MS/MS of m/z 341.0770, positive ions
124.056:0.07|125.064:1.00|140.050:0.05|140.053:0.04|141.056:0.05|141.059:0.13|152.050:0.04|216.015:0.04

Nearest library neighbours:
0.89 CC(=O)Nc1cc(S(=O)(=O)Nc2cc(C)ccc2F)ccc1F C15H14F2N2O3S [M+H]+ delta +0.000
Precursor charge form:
[M+H]+
Best-fit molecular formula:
C15H14F2N2O3S
What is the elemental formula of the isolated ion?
C15H15F2N2O3S+
Annotate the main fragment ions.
152.050 C8H7FNO+
Structure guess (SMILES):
c1cc(F)cc(NS(=O)(=O)c2ccc(F)c(NC(C)=O)c2)c1C
Which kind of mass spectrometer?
Bruker timsTOF Pro 2
Collision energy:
20 eV
Collision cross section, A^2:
164.5
